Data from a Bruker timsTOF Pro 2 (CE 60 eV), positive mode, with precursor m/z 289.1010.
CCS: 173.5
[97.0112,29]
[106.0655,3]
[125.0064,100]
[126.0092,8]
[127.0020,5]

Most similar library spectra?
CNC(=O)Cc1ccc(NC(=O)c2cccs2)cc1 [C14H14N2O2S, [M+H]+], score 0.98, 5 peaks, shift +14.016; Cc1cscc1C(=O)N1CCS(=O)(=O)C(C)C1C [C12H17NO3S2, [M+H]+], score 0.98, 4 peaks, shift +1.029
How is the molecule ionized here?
[M+H]+
Possible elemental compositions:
C10H19F3N2S2 (-1.6 ppm), C15H16N2O2S (+1.6 ppm), C12H14F2N2O4 (+5.4 ppm), C9H18F2N2O4S (-6.3 ppm), C11H16N2O7 (-7.0 ppm); 44 CHNOPSFCl formulas within 10 ppm
What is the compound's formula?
C15H16N2O2S
What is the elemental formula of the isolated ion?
C15H17N2O2S+
Main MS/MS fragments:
125.0064 C6H5OS+, 106.0655 C7H8N+, 97.0112 C5H5S+
Structure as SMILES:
CNC(=O)Cc1ccc(NC(=O)c2sccc2C)cc1
